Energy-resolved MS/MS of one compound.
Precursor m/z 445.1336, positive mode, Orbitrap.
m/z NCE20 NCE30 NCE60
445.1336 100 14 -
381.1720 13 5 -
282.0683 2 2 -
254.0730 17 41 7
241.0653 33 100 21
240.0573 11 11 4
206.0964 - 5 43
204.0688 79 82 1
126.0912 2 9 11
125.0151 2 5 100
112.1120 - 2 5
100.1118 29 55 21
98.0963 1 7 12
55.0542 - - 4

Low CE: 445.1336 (C23H26ClN2O3S+) most intense. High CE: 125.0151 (C7H6Cl+) most intense.
{"adduct": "[M+H]+", "fragments": "240.0573 C15H11ClN+; 206.0964 C15H12N+; 204.0688 C8H14NO3S+; 126.0912 C7H12NO+; 125.0151 C7H6Cl+; 100.1118 C6H14N+; 98.0963 C6H12N+", "formula": "C23H25ClN2O3S", "smiles": "CC1CCN(C(=O)CS(=O)(=O)c2cn(Cc3ccccc3Cl)c3ccccc23)CC1"}
